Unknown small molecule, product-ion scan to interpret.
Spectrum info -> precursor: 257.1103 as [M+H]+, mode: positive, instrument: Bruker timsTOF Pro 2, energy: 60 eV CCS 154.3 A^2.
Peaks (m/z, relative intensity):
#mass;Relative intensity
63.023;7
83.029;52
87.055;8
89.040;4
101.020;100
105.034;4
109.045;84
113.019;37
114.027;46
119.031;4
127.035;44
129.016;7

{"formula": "C12H14F2N2O2", "smiles": "C=CCNC(=O)NCCOc1ccc(F)cc1F"}
